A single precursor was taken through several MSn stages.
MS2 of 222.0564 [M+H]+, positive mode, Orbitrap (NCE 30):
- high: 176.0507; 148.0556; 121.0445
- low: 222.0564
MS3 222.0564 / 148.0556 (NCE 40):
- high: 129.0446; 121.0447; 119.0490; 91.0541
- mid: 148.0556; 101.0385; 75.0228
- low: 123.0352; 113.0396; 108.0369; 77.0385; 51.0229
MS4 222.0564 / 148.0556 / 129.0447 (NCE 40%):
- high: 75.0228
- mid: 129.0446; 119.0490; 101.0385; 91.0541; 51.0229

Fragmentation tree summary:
C11H9FNO3+, minus C2H2O3 gives C9H7FN+
1. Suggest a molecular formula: C11H8FNO3
2. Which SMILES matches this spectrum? O=C(O)Cc1coc(-c2ccc(F)cc2)n1
